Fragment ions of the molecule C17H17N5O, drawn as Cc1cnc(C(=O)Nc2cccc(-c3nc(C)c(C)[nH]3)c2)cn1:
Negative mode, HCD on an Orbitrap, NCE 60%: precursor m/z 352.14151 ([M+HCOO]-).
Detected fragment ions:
"41.99824","7" CNO-|"44.99791","44"|"93.04575","7" C5H5N2-|"145.02733","9"|"169.07704","8" C11H9N2-|"212.08313","100" C12H10N3O-|"224.05046","8"
